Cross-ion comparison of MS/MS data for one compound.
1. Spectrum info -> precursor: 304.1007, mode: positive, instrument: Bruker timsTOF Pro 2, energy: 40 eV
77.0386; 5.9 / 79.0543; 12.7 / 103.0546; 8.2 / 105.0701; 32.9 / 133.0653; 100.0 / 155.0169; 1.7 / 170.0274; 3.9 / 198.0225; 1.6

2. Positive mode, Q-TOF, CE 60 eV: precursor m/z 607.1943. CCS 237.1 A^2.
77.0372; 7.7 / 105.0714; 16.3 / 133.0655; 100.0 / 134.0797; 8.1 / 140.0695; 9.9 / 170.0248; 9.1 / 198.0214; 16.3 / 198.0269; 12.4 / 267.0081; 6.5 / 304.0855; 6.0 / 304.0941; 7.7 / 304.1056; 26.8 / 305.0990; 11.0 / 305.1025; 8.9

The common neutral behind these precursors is 303.0934 from 304.1007 as [M+H]+; 303.0935 from 607.1943 as [2M+H]+.
Q: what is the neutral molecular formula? C16H17NO3S
Interpreted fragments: from the [M+H]+ precursor, 133.0653 C9H9O+, 105.0701 C8H9+, 103.0546 C8H7+, 79.0543 C6H7+, 77.0386 C6H5+
Predicted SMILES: CCc1ccc(C(=O)Nc2cccc(S(C)(=O)=O)c2)cc1
Give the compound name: 4-ethyl-N-(3-methanesulfonylphenyl)benzamide
